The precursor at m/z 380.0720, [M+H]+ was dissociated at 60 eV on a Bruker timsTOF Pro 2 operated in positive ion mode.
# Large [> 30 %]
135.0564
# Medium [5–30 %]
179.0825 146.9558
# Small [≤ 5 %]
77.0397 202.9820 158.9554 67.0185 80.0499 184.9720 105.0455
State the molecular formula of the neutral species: C15H18BrN5O2
Functional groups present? amide, pyrazole, aryl bromide
Proposed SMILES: CC1Cc2c(C(=O)N3CC(n4cc(Br)cn4)C3)n[nH]c2C(C)O1
